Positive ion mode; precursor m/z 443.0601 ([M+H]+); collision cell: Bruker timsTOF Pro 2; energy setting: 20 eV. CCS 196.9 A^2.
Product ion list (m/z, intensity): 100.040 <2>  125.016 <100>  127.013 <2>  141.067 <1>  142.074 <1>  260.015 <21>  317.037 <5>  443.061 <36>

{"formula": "C19H20Cl2N2O4S", "name": "4-(2-chlorobenzenesulfonyl)-N-[(4-chlorophenyl)methyl]-N-methylmorpholine-2-carboxamide", "smiles": "CN(Cc1ccc(Cl)cc1)C(=O)C1CN(S(=O)(=O)c2ccccc2Cl)CCO1"}
